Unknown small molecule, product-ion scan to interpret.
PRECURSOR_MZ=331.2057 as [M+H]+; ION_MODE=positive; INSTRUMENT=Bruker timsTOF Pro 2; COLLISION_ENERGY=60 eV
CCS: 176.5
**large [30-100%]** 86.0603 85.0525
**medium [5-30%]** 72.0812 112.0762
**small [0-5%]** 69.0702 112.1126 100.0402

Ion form [M+H]+; neutral M computed as 331.2057 - 1.0073 = 330.1984.
Formula: C16H30N2O3S, +2.1 ppm, RDBE 3 (one of 22 candidates at 10 ppm).
Reading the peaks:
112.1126 C7H14N+, loss of C9H17NO3S
112.0762 C6H10NO+, loss of C10H21NO2S
72.0812 C4H10N+, loss of C12H21NO3S
69.0702 C5H9+, loss of C11H22N2O3S
The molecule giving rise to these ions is CN(C)CCN(C(=O)CS(=O)(=O)C1CCCC1)C1CCCC1 (C16H30N2O3S).
